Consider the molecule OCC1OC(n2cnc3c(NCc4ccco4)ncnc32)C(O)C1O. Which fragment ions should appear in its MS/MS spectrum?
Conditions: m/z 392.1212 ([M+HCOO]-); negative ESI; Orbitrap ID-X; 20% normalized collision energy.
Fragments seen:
<peaks>
44.9980	21;
214.0729	100 "C10H8N5O-";
346.1140	25 "C15H16N5O5-"
</peaks>
